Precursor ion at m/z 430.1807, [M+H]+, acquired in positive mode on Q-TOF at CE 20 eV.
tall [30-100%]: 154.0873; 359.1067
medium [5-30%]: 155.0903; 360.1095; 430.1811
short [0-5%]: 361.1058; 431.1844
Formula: C22H27N3O4S
Smiles: O=C(CCC(=O)N1CCN(S(=O)(=O)c2ccc3ccccc3c2)CC1)N1CCCC1
